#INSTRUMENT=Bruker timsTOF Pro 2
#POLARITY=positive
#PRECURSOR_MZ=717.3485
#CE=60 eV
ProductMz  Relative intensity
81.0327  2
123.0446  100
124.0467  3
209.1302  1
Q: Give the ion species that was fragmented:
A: [2M+H]+
Q: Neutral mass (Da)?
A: 358.1693
Q: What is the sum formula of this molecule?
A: C20H23FN2O3
Q: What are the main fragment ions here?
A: 123.0446 C7H7O2+
Q: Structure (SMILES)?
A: Cc1cc(C(=O)N2CCN(C(=O)C(C)c3ccccc3F)CC2)c(C)o1
